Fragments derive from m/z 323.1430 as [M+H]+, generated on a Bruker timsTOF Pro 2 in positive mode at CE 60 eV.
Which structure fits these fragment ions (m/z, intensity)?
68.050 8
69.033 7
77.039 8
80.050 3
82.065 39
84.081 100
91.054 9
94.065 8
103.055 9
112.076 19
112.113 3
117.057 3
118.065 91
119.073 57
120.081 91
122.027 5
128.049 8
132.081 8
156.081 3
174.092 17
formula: C16H22N2O3S
smiles: CCS(=O)(=O)N1CCC(C(=O)N2CCc3ccccc32)CC1
